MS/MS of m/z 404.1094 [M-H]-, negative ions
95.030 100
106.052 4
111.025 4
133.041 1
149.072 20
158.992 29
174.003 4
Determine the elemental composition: C19H20FN3O4S
Precursor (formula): C19H19FN3O4S-
Which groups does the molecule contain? amide, sulfonamide, benzene ring, pyrrolidine, aryl fluoride
Write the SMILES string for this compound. CC(=O)Nc1ccc(NC(=O)C2CCCN2S(=O)(=O)c2ccc(F)cc2)cc1
Instrument: Bruker timsTOF Pro 2
Energy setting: 60 eV
Collision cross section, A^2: 189.7
